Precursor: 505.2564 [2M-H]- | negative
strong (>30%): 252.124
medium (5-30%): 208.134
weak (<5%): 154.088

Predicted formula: C13H19NO4
What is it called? rac-1-[(3aR,6aS)-hexahydro-2H-cyclopenta[b]furan-3a-carbonyl]pyrrolidine-3-carboxylic acid
Annotated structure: C1CC2(C(=O)N3CCC(C(=O)O)C3)CCCC2O1
MS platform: Bruker timsTOF Pro 2
Collision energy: 40 eV
CCS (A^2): 222.5
